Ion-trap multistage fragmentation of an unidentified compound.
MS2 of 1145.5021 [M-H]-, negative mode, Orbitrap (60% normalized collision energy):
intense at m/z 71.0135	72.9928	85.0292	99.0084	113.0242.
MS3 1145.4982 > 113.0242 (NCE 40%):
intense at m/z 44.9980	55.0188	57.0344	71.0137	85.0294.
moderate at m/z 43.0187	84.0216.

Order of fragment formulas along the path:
C54H81O26- -(C49H76O23)-> C5H5O3-
Which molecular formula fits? C54H82O26. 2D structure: CC1OC(OC2C(OC3C(OC4C(OC5CCC6(C)C(CCC7(C)C6CC=C6C8CC(C)(C(=O)O)CCC8(C)CCC67C)C5(C)CO)OC(C(=O)O)C(O)C4O)OC(C(=O)O)C(O)C3O)OC(C(=O)O)C(O)C2O)C(O)C(O)C1O.
